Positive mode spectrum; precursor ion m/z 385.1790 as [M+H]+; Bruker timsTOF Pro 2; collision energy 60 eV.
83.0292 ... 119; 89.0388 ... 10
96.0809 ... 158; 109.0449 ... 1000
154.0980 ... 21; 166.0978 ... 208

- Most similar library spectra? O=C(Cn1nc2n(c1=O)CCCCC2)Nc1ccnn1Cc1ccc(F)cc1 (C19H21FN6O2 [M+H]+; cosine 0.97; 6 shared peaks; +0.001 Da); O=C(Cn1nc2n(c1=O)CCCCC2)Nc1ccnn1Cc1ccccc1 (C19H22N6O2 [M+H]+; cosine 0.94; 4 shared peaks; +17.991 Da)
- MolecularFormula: C19H21FN6O2
- Assign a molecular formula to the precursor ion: C19H22FN6O2+
- Major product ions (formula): 166.0978 C8H12N3O+; 109.0449 C7H6F+
- Candidate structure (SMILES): O=C(Cn1nc2n(c1=O)CCCCC2)Nc1ccnn1Cc1ccccc1F
